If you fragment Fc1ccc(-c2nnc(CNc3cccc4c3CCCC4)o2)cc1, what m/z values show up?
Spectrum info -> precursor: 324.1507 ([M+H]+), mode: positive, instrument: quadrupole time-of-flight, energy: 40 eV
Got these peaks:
118.0662 9
130.0659 6
132.0812 3 C9H10N+
133.1020 7
144.0817 9
145.0890 38 C10H11N+
160.1126 100 C11H14N+
165.0463 13 C8H6FN2O+
